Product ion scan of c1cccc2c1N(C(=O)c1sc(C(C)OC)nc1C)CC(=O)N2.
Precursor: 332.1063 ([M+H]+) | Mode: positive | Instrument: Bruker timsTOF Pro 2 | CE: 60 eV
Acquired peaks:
<x>84.0034 119.0609 125.0297 131.0635 147.0557 163.0327 169.0766 197.0715</x>
<rel>92 100 39 39 30 22 31 23</rel>
